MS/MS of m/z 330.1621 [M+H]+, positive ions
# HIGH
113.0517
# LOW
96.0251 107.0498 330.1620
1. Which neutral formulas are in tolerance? C16H25FNO3P (-2.4 ppm), C18H20FN3O2 (+2.6 ppm), C8H21F2N9OS (-2.9 ppm), C13H21ClFN7 (+5.2 ppm), C12H25ClFN3O4 (+9.3 ppm); 42 CHNOPSFCl formulas within 10 ppm
2. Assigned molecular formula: C18H20FN3O2
3. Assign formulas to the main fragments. 113.0517 C5H6FN2+
4. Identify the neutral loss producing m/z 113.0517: C13H15NO2
5. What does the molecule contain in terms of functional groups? urea; benzene ring; pyridine; aryl fluoride
6. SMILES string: O=C(NCc1ccccc1OC1CCCC1)Nc1ccncc1F
7. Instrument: Bruker timsTOF Pro 2
8. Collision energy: 20/40/60 eV combined
9. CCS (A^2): 184.7
